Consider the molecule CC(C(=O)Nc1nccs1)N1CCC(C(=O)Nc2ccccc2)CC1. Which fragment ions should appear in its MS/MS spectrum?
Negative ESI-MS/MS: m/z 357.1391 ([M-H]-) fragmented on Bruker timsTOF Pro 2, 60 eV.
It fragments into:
(92.0507; 100) <C6H6N->;(96.0335; 4) <C4H4N2O->;(97.9941; 19) <C3H2N2S->;(99.0024; 21) <C3H3N2S->;(108.0205; 2);(112.0519; 10);(136.0514; 19);(203.1210; 12);(206.0937; 7);(229.1348; 27) <C14H17N2O->
